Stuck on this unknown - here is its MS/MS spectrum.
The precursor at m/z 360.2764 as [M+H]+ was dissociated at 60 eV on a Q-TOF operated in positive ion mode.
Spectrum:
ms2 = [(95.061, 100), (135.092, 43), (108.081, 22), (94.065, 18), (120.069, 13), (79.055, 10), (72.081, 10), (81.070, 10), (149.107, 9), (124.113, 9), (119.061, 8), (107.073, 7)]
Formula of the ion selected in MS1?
C20H34N5O+
Label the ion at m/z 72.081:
C4H10N+
Proposed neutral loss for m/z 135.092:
C12H23N3O
Write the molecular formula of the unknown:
C20H33N5O
Notes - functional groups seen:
tertiary amine, urea, piperidine, pyrazole
Structure, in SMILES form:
CCN1CCCC(CN(C)C(=O)NC2C=CCCC2)C1c1cnn(C)c1
